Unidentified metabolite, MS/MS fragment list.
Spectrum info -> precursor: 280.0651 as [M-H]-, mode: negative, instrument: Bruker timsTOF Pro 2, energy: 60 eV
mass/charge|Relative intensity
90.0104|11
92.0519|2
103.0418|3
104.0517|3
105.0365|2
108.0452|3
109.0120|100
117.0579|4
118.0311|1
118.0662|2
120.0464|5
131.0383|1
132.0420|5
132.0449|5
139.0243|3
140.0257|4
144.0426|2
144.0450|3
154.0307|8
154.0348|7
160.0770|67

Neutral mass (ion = [M-H]-): 280.0651 + 1.0073 = 281.0724 Da.
Candidates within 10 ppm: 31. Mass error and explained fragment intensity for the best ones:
C11H9F2N5O2 -0.2 ppm, 97%
C13H15NO4S +0.7 ppm, 99%
C8H10F3N5O3 -4.3 ppm, 97%
C7H16N5O3PS +4.4 ppm, 100%
C11H12FN5OS -8.1 ppm, 100%
The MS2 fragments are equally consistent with C13H15NO4S and with C7H16N5O3PS; C13H15NO4S is the formula (+0.7 ppm, RDBE 7).
Sub-formulas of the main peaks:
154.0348 C7H8NOS-, loss of C6H6O3
139.0243 C7H7OS-, loss of C6H7NO3
109.0120 C6H5S-, loss of C7H9NO4
We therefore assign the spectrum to C1CCC(C(=O)O)N1C(=O)c1cc2c(s1)CCOC2, a compound of formula C13H15NO4S.
